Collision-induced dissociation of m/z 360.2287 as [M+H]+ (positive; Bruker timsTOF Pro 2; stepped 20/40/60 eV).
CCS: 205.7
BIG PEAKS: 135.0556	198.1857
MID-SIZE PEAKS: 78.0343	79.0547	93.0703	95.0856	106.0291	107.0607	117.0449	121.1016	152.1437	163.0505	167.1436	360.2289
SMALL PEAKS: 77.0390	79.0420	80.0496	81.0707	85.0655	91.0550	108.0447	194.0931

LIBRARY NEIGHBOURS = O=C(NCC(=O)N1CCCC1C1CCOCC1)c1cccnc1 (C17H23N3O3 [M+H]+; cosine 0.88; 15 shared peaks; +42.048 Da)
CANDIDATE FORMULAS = C20H29N3O3 (+1.5 ppm), C18H34NO4P (-3.1 ppm), C19H34ClNO3 (-3.6 ppm), C16H33F3NO2P (+3.7 ppm), C18H28F3N3O (+8.3 ppm); 28 CHNOPSFCl formulas within 10 ppm
FORMULA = C20H29N3O3
RDBE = 8
SMILES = CCOC1CC(N(C)C(=O)CNC(=O)c2cccnc2)C12CCCCC2
